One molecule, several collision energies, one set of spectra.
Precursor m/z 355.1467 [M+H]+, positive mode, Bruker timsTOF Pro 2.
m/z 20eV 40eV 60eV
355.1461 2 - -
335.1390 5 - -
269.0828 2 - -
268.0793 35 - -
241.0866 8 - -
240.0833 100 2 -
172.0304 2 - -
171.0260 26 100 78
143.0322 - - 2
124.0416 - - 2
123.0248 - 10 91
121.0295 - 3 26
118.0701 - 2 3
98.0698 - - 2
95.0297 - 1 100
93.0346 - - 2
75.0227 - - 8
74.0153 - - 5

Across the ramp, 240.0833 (C12H12F2NO2+) is the base peak at the low end and 95.0297 (C6H4F+) at the high end.
Question: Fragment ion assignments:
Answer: 268.0793 C13H12F2NO3+; 240.0833 C12H12F2NO2+; 171.0260 C8H5F2O2+; 95.0297 C6H4F+
Question: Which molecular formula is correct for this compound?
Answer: C17H20F2N2O4
Question: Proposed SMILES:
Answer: O=C(C1CCCN1C(=O)c1ccccc1OC(F)F)N1CC(CO)C1
